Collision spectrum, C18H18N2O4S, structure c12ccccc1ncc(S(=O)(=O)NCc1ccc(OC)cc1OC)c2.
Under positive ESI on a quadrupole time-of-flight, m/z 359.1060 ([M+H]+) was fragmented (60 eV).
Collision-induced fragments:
strong (>30%): 121.065 91.055
medium (5-30%): 166.087 151.076 151.063 137.060 130.065 106.042 78.047 77.039
weak (<5%): 150.055 139.076 129.057 128.050 124.053 118.065 108.045 103.054 95.050
